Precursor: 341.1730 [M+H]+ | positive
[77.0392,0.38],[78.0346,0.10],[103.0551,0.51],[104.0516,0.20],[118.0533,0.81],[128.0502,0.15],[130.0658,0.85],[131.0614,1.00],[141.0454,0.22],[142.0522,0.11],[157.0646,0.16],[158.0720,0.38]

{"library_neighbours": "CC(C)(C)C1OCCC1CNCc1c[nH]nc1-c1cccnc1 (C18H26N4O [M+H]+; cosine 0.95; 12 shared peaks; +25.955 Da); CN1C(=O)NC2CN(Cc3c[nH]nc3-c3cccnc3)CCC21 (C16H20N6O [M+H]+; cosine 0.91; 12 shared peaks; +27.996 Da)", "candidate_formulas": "C14H21FN6O3 (-0.6 ppm), C17H20N6O2 (+2.8 ppm), C21H24O4 (-5.1 ppm), C13H26ClFN4O3 (-5.9 ppm); 49 CHNOPSFCl formulas within 10 ppm", "formula": "C17H20N6O2", "rdbe": "11", "smiles": "[nH]1cc(CN2CC(C)OC(c3nc(C)no3)C2)c(-c2cccnc2)n1", "instrument": "Bruker timsTOF Pro 2", "collision_energy": "60 eV", "ccs": "174.1"}
